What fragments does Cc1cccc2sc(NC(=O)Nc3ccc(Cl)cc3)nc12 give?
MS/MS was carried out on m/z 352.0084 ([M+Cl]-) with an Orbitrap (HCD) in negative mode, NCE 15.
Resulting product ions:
moz = [163.033, 306.024, 316.031]
y = [0.81, 0.20, 1.00]
ann = ["C8H7N2S-", "", "C15H11ClN3OS-"]
